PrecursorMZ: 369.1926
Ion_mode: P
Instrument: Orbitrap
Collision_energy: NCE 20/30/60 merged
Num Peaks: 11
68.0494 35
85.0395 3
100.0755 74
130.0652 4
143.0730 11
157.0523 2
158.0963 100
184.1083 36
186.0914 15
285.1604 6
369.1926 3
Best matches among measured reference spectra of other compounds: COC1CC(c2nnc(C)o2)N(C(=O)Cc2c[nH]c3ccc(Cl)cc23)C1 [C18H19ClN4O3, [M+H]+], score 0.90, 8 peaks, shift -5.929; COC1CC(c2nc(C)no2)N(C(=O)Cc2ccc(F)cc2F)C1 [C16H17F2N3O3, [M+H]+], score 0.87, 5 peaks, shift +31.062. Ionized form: [M+H]+. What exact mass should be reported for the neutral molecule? 368.1848. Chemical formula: C20H24N4O3. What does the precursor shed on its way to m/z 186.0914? C8H13N3O2. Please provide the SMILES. CCc1cccc2c(CC(=O)N3CC(OC)CC3c3nnc(C)o3)c[nH]c12.
